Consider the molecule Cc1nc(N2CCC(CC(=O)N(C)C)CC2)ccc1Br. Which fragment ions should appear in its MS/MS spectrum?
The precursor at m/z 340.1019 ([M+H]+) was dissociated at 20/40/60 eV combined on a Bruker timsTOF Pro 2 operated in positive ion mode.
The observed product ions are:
| m/z | rel. int. |
|---|---|
| 72.045 | 15 |
| 83.050 | 5 |
| 142.950 | 4 |
| 154.123 | 13 |
| 158.967 | 2 |
| 169.960 | 10 |
| 171.092 | 3 |
| 172.099 | 3 |
| 185.979 | 13 |
| 198.987 | 13 |
| 222.987 | 2 |
| 251.018 | 64 |
| 253.020 | 6 |
| 295.044 | 37 |
| 340.102 | 100 |
CCS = 169.0
